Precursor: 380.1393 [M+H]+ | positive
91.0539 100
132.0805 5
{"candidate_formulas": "C24H17N3O2 (-0.1 ppm), C16H27ClFN3S2 (+0.3 ppm), C10H20F3N5O7 (+1.4 ppm), C15H26ClN3O4S (-3.2 ppm), C18H28Cl2FNS (+4.4 ppm); 60 CHNOPSFCl formulas within 5 ppm", "formula": "C24H17N3O2", "diagnostic_ions": "91.0539 = benzyl/tropylium", "smiles": "CN1C(=O)c2ccccc2-n2c(nc3ccccc3c2=O)C1=Cc1ccccc1", "name": "Benzomalvin B", "instrument": "Orbitrap ID-X", "collision_energy": "NCE 60%"}
